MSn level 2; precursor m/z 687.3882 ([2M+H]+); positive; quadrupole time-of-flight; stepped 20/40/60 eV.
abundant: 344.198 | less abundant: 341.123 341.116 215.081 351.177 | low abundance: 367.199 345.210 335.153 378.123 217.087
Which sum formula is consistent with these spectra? C19H25N3O3. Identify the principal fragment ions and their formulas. 344.198 C19H26N3O3+; 215.081 C12H11N2O2+. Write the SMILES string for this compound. COc1ccccc1-n1ncc(C(=O)N2CCC(C)C(OC)C2)c1C.
